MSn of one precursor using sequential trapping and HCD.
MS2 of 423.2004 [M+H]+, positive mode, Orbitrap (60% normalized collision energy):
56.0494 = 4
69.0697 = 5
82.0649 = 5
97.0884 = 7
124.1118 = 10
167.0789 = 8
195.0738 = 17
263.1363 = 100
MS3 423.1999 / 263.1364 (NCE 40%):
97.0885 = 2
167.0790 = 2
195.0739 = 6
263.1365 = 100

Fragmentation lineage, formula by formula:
C21H26F3N4O2+, minus C9H8N2O gives C12H18F3N2O+
1. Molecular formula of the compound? C21H25F3N4O2
2. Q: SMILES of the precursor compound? c1ccc2nc(C)n(CC3CCN(C4CCN(CC(F)(F)F)C4=O)CC3)c(=O)c2c1
